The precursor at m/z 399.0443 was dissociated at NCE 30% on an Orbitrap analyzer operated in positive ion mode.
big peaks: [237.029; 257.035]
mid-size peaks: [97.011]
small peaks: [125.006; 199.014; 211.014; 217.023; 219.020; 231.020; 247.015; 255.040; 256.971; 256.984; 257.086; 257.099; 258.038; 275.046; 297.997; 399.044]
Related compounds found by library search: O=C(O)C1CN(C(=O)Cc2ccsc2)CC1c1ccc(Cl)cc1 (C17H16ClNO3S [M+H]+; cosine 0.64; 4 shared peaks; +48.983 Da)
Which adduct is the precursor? [M+H]+
Formulas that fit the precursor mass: C17H13F3N2O2S2 (-0.1 ppm), C19H17ClF2OS2 (-1.8 ppm), C13H22Cl2F2O3S2 (+3.7 ppm); 130 CHNOPSFCl formulas within 5 ppm
Based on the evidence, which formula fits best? C17H13F3N2O2S2
What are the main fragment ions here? 275.046 C11H10F3N2OS+, 257.035 C11H8F3N2S+, 237.029 C11H7F2N2S+, 97.011 C5H5S+
Annotation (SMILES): O=C(Cc1cccs1)OC1CN(c2nc3c(C(F)(F)F)cccc3s2)C1
